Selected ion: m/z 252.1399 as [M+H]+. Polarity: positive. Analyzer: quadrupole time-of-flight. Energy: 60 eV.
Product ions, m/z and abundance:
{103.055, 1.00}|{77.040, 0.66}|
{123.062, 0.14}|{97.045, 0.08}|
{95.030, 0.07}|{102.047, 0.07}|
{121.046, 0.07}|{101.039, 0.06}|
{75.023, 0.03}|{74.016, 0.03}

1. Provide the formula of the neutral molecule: C14H18FNO2
2. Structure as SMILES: c1cc(F)ccc1C(C)NC(=O)C1CCOCC1
